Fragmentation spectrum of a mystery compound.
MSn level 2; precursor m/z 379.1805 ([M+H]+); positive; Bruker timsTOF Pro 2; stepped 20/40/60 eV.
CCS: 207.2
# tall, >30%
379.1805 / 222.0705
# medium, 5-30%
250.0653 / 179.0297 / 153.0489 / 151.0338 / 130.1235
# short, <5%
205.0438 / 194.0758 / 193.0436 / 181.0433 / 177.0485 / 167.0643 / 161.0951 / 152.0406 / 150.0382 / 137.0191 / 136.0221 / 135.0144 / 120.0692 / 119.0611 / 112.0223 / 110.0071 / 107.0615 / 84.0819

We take [M+H]+, so the intact neutral weighs 379.1805 - 1.0073 = 378.1732 Da.
10 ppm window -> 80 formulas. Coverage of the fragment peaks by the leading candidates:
C18H26N4O3S +1.8 ppm, 100%
C13H21F3N8O2 -1.9 ppm, 90%
C16H28FN2O5P +3.3 ppm, 89%
C12H27N8O2PS +4.5 ppm, 89%
C15H24F2N4O5 +4.6 ppm, 91%
C18H26N4O3S explains the most fragment signal, so it is taken as the formula (+1.8 ppm, 8 rings plus double bonds).
Given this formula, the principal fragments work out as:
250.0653 C11H12N3O2S+, loss of C7H15NO
222.0705 C10H12N3OS+, loss of C8H15NO2
179.0297 C8H7N2OS+, loss of C10H20N2O2
153.0489 C7H9N2S+, loss of C11H18N2O3
151.0338 C7H7N2S+, loss of C11H20N2O3
The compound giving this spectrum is N-[1-(4-ethoxypiperidin-1-yl)-1-oxopropan-2-yl]-1,3-dimethyl-1H-thieno[2,3-c]pyrazole-5-carboxamide, C18H26N4O3S, SMILES CCOC1CCN(C(=O)C(C)NC(=O)c2cc3c(C)nn(C)c3s2)CC1.
A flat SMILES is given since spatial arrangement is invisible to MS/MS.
